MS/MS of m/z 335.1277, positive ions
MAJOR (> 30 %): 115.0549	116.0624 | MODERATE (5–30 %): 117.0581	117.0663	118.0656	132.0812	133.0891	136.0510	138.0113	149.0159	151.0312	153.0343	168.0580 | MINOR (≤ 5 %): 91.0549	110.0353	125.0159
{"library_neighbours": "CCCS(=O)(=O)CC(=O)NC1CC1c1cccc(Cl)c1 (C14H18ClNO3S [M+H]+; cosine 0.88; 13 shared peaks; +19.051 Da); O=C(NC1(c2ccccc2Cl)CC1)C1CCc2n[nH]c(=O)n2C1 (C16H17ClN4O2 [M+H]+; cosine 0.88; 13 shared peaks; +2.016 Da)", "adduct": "[M+H]+", "candidate_formulas": "C16H19ClN4O2 (+2.3 ppm), C12H12F2N10 (-3.1 ppm), C13H23Cl2F3N2 (+4.1 ppm), C11H20Cl2N8 (+4.9 ppm), C11H19FN6O3S (-5.7 ppm); 76 CHNOPSFCl formulas within 10 ppm", "formula": "C16H19ClN4O2", "fragments": "168.0580 C9H11ClN+; 138.0113 C7H5ClN+; 136.0510 C6H6N3O+; 116.0624 C9H8+; 115.0549 C9H7+", "smiles": "C1(NC(=O)Nc2ccn(CCOC)n2)(c2cccc(Cl)c2)CC1", "instrument": "Bruker timsTOF Pro 2", "collision_energy": "60 eV", "ccs": "179.4"}
